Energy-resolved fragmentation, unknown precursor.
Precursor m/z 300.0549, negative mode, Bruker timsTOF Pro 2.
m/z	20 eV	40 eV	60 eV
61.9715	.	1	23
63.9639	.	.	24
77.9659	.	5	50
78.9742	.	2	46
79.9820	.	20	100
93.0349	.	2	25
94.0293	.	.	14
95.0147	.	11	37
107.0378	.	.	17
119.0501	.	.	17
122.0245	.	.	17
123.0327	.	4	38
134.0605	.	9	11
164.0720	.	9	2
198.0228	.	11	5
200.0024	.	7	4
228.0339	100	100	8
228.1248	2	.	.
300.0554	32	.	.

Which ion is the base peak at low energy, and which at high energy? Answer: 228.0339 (C9H10NO4S-) and 79.9820 (H2NO2S-), respectively.
adduct	[M-H]-
formula	C12H15NO6S
smiles	C1CCOc2cc(S(=O)(=O)NCCC(=O)O)ccc2O1
name	3-(3,4-dihydro-2H-1,5-benzodioxepine-7-sulfonamido)propanoic acid
